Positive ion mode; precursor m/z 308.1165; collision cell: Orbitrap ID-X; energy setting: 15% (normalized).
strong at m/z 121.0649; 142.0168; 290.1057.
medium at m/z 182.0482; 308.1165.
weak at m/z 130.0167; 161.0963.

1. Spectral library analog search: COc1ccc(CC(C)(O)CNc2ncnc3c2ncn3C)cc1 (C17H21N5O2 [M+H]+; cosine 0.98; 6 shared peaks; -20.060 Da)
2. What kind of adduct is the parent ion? [M+H]+
3. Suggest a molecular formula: C15H18ClN3O2
4. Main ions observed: 290.1057 C15H17ClN3O+; 182.0482 C8H9ClN3+; 161.0963 C11H13O+; 142.0168 C5H5ClN3+; 121.0649 C8H9O+
5. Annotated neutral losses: H2O (water) to 290.1057
6. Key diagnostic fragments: 121.0649 = methoxybenzyl
7. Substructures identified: alcohol, methoxy, benzene ring, pyrimidine, aryl chloride
8. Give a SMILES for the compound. c1(CC(C)(O)CNc2ncc(Cl)cn2)ccc(OC)cc1
